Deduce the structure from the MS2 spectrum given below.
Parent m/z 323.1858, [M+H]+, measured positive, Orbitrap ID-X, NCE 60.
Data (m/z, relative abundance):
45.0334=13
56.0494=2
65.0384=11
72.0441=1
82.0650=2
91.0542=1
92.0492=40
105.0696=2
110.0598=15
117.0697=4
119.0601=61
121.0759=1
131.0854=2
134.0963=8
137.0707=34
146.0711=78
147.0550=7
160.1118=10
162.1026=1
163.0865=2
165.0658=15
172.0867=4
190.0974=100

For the [M+H]+ case the neutral comes to 323.1858 - 1.0073 = 322.1785 Da.
14 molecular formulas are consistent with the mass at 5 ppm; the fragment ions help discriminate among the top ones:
C9H20F2N10O -1.4 ppm, 59%
C12H19FN10 +2.2 ppm, 55%
C19H22N4O -2.6 ppm, 96%
C11H24ClFN8 -3.5 ppm, 28%
Looks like C19H22N4O is the answer: fragments fit, -2.6 ppm, RDBE 11.
Fragment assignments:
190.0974 C10H12N3O+, loss of C9H11N
160.1118 C11H14N+, loss of C8H9N3O
146.0711 C8H8N3+, loss of C11H15NO
134.0963 C9H12N+, loss of C10H11N3O
119.0601 C7H7N2+, loss of C12H16N2O
110.0598 C6H8NO+, loss of C13H15N3
65.0384 C5H5+, loss of C14H18N4O
Substructure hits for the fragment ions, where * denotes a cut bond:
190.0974 *CCNC(=O)c1cc(C2CC2)ncn1
160.1118 *CCN1CCc2ccccc2C1
134.0963 *N1CCc2ccccc2C1
119.0601 *c1cc(C2CC2)ncn1
Formula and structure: C19H22N4O; O=C(NCCN1CCc2ccccc2C1)c1cc(C2CC2)ncn1
